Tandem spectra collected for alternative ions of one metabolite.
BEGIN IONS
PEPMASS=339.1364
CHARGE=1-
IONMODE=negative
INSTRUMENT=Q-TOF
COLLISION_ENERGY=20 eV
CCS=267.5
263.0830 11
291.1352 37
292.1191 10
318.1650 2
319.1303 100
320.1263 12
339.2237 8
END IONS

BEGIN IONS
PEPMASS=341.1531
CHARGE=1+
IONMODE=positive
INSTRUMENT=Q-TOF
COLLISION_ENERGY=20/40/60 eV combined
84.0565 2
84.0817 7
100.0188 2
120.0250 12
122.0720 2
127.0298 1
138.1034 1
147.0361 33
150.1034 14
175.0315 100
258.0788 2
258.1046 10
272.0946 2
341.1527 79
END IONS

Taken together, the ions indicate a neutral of 340.1437 from 339.1364 as [M-H]-, 340.1458 from 341.1531 as [M+H]+.
1. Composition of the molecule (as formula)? C17H17FN6O
2. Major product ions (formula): from the [M+H]+ precursor, 258.1046 C14H13FN3O+; 175.0315 C9H4FN2O+; 147.0361 C8H4FN2+; 84.0817 C5H10N+
3. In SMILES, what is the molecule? c1(C(=O)N2CCCCC2c2n[nH]c(C)n2)cc2nccnc2cc1F
